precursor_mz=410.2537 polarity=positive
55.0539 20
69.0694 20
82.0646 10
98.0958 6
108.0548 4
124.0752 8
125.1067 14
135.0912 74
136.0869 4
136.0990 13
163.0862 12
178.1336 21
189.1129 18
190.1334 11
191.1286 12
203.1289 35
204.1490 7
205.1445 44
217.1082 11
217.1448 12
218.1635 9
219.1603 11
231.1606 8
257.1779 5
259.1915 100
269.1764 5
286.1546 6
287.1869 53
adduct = [M+H]+
neutral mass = 409.2478
formula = C23H31N5O2
fragments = 287.1869 C16H23N4O+; 259.1915 C15H23N4+; 205.1445 C11H17N4+
rdbe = 11
smiles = COc1ccccc1NC(=O)C1CCN(c2cnc(N3CCCCCC3)nc2)CC1
name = 1-[2-(AZEPAN-1-YL)PYRIMIDIN-5-YL]-N-(2-METHOXYPHENYL)PIPERIDINE-4-CARBOXAMIDE
instrument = Orbitrap ID-X
collision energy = NCE 60%
